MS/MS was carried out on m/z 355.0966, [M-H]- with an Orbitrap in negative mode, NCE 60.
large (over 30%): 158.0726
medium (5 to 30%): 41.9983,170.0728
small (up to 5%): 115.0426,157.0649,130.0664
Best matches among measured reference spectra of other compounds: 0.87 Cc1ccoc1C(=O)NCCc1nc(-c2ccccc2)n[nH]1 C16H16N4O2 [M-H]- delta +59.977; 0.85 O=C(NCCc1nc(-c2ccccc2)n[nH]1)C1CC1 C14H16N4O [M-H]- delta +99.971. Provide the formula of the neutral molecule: C18H17ClN4O2. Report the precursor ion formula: C18H16ClN4O2-. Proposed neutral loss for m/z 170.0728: C8H8ClNO2. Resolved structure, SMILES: COc1cc(Cl)cc(C(=O)NCCc2nc(-c3ccccc3)n[nH]2)c1.
